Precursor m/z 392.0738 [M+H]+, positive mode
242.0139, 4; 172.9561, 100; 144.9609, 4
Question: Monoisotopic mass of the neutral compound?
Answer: 391.0654
Question: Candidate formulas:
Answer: C14H18FN3O5S2 (-1.7 ppm), C19H16Cl2FN3O (+2.8 ppm), C10H11F6N7OS (+3.9 ppm), C25H10FNO3 (+5.2 ppm), C13H23ClFNO5S2 (-6.4 ppm); 184 CHNOPSFCl formulas within 10 ppm
Question: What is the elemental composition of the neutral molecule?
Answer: C19H16Cl2FN3O
Question: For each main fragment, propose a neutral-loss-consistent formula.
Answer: 242.0139 C11H10Cl2NO+; 172.9561 C7H3Cl2O+; 144.9609 C6H3Cl2+
Question: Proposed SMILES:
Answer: N#Cc1c(F)cccc1CN1CCN(C(=O)c2c(Cl)cccc2Cl)CC1
Question: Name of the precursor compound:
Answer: 2-{[4-(2,6-dichlorobenzoyl)piperazin-1-yl]methyl}-6-fluorobenzonitrile
Question: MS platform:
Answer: Bruker timsTOF Pro 2
Question: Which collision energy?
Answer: 40 eV
Question: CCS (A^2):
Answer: 188.0
